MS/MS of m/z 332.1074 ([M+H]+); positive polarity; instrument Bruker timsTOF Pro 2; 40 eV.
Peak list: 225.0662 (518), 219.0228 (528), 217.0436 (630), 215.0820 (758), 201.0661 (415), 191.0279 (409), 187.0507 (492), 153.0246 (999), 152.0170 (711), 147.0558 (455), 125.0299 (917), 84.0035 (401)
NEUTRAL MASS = 331.0991
PRECURSOR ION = C16H18N3O3S+
FRAGMENTS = 153.0246 C7H7NOS+, 152.0170 C7H6NOS+, 125.0299 C6H7NS+
FORMULA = C16H17N3O3S
RDBE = 10
GROUPS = amide; lactam; methoxy; benzene ring; thiazole
SMILES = COC(C)c1nc(C)c(C(=O)N2CC(=O)Nc3ccccc32)s1
